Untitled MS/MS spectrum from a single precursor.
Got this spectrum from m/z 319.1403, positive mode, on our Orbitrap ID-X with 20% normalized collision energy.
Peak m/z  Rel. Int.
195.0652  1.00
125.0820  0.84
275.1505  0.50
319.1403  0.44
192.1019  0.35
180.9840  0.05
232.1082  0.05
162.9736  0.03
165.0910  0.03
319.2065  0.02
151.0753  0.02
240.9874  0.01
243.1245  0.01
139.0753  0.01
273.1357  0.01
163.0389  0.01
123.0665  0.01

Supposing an [M+H]+ ion, M works out to 319.1403 - 1.0073 = 318.1330 Da.
The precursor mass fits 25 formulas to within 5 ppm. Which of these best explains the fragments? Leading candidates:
C15H18N4O4 +0.7 ppm, 97%
C10H19ClN8O2 +3.4 ppm, 96%
C9H19N8O3P +3.9 ppm, 96%
m/z 273.1357 fits C14H17N4O2+ from C15H18N4O4 but has no sub-formula in C10H19ClN8O2.
best_formula=C15H18N4O4 ppm_error=+0.7 rdbe=9
Fragment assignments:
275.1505 C14H19N4O2+, loss of carbon dioxide (CO2)
195.0652 C10H11O4+, loss of C5H8N4
192.1019 C11H14NO2+, loss of C4H5N3O2
125.0820 C5H9N4+, loss of C10H10O4
Here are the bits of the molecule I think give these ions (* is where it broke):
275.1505 *C(c1cc(OC)cc(OC)c1)N1CCn2ncnc2C1
195.0652 *C(C(=O)O)c1cc(OC)cc(OC)c1
125.0820 *N1CCn2ncnc2C1
Solution: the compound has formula C15H18N4O4 and SMILES COc1cc(OC)cc(C(C(=O)O)N2CCn3ncnc3C2)c1.
